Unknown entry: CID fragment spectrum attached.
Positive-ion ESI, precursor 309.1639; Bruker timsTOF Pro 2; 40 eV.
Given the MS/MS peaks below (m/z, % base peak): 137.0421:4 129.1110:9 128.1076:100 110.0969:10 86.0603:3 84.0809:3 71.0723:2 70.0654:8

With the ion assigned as [M+H]+, the free molecule has mass 309.1639 - 1.0073 = 308.1566.
Of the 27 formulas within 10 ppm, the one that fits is C16H24N2O2S (+2.5 ppm, RDBE 6).
Reading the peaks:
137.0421 C8H9S+, loss of C8H16N2O2
128.1076 C7H14NO+, loss of C9H11NOS
110.0969 C7H12N+, loss of C9H13NO2S
70.0654 C4H8N+, loss of C12H17NO2S; pyrrolinium (proline/pyrrolidine immonium)
Putative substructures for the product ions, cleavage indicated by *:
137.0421 *CCCC(*)c1cccs1
128.1076 *CN1CC(C)OC(C)C1
70.0654 *C1CCCN1*
This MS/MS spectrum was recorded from CC1CN(CC(=O)N2CCCC2c2cccs2)CC(C)O1, which has the formula C16H24N2O2S.
